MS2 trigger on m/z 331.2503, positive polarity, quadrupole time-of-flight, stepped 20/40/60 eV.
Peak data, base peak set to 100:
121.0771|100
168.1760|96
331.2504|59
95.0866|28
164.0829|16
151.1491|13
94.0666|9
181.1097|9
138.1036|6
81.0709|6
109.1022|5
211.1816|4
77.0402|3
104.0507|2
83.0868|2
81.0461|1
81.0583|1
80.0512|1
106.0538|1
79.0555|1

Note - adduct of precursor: [M+H]+
Formula: C19H30N4O
Output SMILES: O=C(NC1CCC2(CCCCC2)CC1)NC1CCc2cn[nH]c2C1
